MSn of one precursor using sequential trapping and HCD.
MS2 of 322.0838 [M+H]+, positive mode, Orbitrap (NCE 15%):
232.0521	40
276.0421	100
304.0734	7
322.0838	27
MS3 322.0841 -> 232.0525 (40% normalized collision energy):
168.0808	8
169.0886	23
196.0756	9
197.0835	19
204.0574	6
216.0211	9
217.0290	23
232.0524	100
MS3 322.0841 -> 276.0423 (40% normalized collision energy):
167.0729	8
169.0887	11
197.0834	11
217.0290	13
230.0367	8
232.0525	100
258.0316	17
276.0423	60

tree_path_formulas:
C16H17ClNO4+ -(C3H6O3)-> C13H11ClNO+
C16H17ClNO4+ -(C2H6O)-> C14H11ClNO3+
Based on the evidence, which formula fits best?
C16H16ClNO4
Which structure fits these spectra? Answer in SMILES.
CCOC(=O)c1cc(-c2cc(Cl)ccc2C(=O)O)n(C)c1C
